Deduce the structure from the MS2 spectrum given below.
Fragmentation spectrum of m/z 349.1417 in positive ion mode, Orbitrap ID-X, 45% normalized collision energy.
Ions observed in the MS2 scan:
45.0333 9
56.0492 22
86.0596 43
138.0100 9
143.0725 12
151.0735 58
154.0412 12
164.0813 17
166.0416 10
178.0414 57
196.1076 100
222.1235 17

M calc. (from [M+H]+): 349.1417 - 1.0073 = 348.1344 Da
Mass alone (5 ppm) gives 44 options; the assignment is C17H21ClN4O2, error -2.5 ppm, RDBE 9.
With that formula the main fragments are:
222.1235 C11H16N3O2+, loss of C6H6ClN
196.1076 C9H14N3O2+, loss of C8H8ClN
178.0414 C10H9ClN+, loss of C7H13N3O2
164.0813 C8H10N3O+, loss of C9H12ClNO
154.0412 C8H9ClN+, loss of C9H13N3O2
143.0725 C10H9N+, loss of C7H13ClN3O2
56.0492 C3H6N+, loss of C14H16ClN3O2
This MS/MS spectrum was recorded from C1CN(c2cccc(Cl)c2)CCN1c1cc(OC)nc(COC)n1, which has the formula C17H21ClN4O2.
